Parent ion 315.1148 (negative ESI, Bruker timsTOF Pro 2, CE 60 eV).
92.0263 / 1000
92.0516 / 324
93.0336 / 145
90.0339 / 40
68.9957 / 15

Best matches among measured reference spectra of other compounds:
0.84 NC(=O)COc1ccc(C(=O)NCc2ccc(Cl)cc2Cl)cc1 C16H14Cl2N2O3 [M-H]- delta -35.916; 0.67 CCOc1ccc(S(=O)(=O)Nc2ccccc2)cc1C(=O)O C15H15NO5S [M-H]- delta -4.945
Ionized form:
[M-H]-
Neutral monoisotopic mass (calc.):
316.1223
State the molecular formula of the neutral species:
C17H17FN2O3
Which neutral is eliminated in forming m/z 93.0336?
C11H11FN2O2
Which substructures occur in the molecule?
amide, benzene ring, aryl fluoride
Proposed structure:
Cc1ccc(CNC(=O)c2ccc(OCC(N)=O)cc2)cc1F
